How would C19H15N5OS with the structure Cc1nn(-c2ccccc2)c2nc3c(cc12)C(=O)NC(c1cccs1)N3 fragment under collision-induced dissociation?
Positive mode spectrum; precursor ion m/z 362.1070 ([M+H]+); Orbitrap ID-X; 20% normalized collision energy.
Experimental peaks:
112.0213	93	C5H6NS+
251.0924	999	C14H11N4O+
345.0801	69	C19H13N4OS+
362.1065	616	C19H16N5OS+
